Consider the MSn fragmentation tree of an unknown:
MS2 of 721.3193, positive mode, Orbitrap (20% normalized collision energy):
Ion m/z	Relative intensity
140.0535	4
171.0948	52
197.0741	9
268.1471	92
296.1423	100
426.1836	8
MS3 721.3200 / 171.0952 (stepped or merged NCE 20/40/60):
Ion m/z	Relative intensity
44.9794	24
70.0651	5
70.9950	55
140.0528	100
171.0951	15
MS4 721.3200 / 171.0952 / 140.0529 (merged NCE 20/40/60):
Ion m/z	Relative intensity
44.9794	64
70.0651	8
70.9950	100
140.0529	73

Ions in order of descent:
C37H49N6O5S2+, minus C29H34N4O5S gives C8H15N2S+, minus CH5N gives C7H10NS+
So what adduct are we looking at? [M+H]+. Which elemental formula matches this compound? C37H48N6O5S2. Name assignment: ritonavir. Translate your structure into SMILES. CC(C)c1nc(CN(C)C(=O)NC(C(=O)NC(Cc2ccccc2)CC(O)C(Cc2ccccc2)NC(=O)OCc2cncs2)C(C)C)cs1.
